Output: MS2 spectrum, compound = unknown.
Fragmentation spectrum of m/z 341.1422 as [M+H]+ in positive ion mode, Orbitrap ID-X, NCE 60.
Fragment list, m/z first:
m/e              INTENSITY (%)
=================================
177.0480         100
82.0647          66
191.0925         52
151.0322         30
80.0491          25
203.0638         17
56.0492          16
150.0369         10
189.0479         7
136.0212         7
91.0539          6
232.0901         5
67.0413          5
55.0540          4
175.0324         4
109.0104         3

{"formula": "C18H20N4OS", "smiles": "c1ccc2sc(N3CCN(Cc4cc(C5CC5)on4)CC3)nc2c1"}
